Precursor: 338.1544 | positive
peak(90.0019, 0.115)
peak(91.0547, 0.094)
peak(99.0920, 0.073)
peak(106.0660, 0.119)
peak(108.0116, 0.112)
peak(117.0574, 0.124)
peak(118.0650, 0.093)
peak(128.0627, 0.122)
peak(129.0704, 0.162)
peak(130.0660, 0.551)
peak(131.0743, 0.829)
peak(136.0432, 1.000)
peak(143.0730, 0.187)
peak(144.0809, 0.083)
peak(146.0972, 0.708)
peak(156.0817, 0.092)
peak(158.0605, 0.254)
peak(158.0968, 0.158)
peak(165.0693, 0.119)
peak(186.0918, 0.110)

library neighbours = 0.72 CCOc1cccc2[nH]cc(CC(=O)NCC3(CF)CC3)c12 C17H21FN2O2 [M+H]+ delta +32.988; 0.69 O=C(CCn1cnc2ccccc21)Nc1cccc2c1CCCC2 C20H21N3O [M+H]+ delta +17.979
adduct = [M+H]+
formula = C16H23N3O3S
fragments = 146.0972 C10H12N+; 136.0432 C4H10NO2S+; 131.0743 C9H9N+
smiles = c12c3cccc1NC(=O)CN(CCNS(=O)(=O)CC)C2CCC3
instrument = Bruker timsTOF Pro 2
collision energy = 60 eV
ccs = 174.2
